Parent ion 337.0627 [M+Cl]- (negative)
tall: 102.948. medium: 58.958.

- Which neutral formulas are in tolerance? C15H15ClN4O (-0.5 ppm), C15H14F4O2 (+1.0 ppm), C8H14F4N6S (-1.3 ppm), C13H19O6P (+4.5 ppm); 29 CHNOPSFCl formulas within 5 ppm
- Anyone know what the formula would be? C15H15ClN4O
- Instrument: Orbitrap ID-X
- Energy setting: NCE 60%
